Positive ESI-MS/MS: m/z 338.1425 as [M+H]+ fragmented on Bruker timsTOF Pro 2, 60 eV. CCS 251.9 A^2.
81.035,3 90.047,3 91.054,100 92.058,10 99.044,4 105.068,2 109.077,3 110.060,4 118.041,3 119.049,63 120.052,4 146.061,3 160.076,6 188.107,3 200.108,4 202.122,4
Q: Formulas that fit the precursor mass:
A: C16H21FN3O2P (-0.9 ppm), C17H23NO4S (+1.3 ppm), C12H24ClN5O2S (+3.9 ppm), C7H22ClF2N9S (-6.9 ppm), C13H16F5N5 (+7.8 ppm); 49 CHNOPSFCl formulas within 10 ppm
Q: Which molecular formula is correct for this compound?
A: C17H23NO4S
Q: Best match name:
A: ethyl 4-methanesulfinyl-1-(2-methylbenzoyl)piperidine-4-carboxylate
Q: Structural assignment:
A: CCOC(=O)C1(S(C)=O)CCN(C(=O)c2ccccc2C)CC1
